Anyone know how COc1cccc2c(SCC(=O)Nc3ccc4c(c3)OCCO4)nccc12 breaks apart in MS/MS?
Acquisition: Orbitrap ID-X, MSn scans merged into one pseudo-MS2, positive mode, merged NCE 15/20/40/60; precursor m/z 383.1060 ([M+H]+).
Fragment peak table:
abundant, > 30 %: 188.0163 [C10H6NOS+]	189.0242 [C10H7NOS+]	204.0477 [C11H10NOS+]	232.0427 [C12H10NO2S+] | less abundant, 5–30 %: 103.0541 [C8H7+]	116.0493 [C8H6N+]	130.0650 [C9H8N+]	160.0214 [C9H6NS+]	161.0292 [C9H7NS+]	173.0293 [C10H7NS+]	383.1059 [C20H19N2O4S+] | low abundance, ≤ 5 %: 89.0384 [C7H5+]	172.0215 [C10H6NS+]	176.0706 [C10H10NO2+]
